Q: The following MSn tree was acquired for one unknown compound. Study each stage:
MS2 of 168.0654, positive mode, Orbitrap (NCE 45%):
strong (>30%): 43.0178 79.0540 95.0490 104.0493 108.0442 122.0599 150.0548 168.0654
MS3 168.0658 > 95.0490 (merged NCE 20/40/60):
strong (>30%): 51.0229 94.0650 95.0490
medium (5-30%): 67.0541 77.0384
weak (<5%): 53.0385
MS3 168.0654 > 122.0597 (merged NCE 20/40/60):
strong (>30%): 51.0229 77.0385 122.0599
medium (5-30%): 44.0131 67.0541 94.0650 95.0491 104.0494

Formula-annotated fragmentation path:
C8H10NO3+ -(CH2O2)-> C7H8NO+
adduct: [M+H]+
formula: C8H9NO3
smiles: c1(=O)cc(C)c(C(=O)O)c(C)[nH]1
